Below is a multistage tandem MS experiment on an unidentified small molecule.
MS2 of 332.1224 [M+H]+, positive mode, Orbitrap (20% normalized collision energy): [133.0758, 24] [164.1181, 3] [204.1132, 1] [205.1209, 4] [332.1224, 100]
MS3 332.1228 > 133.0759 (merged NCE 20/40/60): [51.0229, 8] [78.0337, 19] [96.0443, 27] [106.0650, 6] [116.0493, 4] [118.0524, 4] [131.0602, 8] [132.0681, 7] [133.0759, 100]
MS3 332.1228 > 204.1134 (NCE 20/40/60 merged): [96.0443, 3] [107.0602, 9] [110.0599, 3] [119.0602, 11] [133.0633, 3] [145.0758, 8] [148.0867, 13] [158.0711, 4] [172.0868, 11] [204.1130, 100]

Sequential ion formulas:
C17H19FN3OS+ -(C9H10FNOS)-> C8H9N2+
C17H19FN3OS+ -(C6H5FS)-> C11H14N3O+
Formula	C17H18FN3OS
Smiles	CN(C(=O)CSc1ccc(F)cc1)C1CN(c2ccccn2)C1
